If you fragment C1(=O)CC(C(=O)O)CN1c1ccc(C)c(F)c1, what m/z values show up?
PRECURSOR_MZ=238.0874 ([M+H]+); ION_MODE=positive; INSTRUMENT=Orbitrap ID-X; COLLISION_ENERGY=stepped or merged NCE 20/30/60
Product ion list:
High [>30%]: 138.071 [C8H9FN+], 238.087 [C12H13FNO3+] | Mid [5-30%]: 109.045 [C7H6F+], 110.052 [C7H7F+], 111.060 [C7H8F+], 192.082 [C11H11FNO+] | Low [<5%]: 91.054 [C7H7+], 124.055 [C7H7FN+], 136.056 [C8H7FN+], 220.077 [C12H11FNO2+]
